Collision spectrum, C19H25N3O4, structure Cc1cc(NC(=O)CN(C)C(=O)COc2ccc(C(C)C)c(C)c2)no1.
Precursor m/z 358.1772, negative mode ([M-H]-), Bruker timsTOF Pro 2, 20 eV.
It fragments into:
mass/charge | Relative intensity | assignment
--- | --- | ---
149.0974 | 100 | C10H13O-
168.0780 | 44 | C7H10N3O2-
358.1783 | 44 | C19H24N3O4-
97.0412 | 32 | C4H5N2O-
208.0730 | 20 | C9H10N3O3-
112.0397 | 4 | C5H6NO2-
260.1272 | 3 | C15H18NO3-
CCS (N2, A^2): 194.9
